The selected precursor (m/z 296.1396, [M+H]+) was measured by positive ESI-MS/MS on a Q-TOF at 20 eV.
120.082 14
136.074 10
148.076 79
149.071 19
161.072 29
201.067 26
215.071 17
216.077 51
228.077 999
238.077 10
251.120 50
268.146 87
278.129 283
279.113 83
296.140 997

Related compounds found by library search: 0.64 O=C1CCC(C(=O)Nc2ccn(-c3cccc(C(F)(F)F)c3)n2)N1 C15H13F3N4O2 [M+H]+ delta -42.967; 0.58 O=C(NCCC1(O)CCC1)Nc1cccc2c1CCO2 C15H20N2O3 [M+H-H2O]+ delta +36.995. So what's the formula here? C17H17N3O2. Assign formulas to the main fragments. 279.113 C17H15N2O2+, 278.129 C17H16N3O+, 268.146 C16H18N3O+, 228.077 C12H10N3O2+, 148.076 C9H10NO+. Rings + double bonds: 11. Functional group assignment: amide, lactam, nitrile, benzene ring. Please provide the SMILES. N#CC1(C(=O)Nc2ccc3c(c2)CC(=O)N3)CC12CCCC2.
